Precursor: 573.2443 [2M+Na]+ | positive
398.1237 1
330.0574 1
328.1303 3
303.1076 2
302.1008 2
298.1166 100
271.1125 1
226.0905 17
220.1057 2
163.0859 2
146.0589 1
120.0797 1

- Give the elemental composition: C14H17N3O3
- Exercise: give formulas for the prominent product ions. 298.1166 C14H17N3NaO3+
- Rings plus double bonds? 8
- Annotation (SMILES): COc1ccc(CCNC(=O)c2cc[nH]n2)cc1OC
- Which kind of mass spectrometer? Bruker timsTOF Pro 2
- Collision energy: 40 eV
- CCS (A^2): 223.1
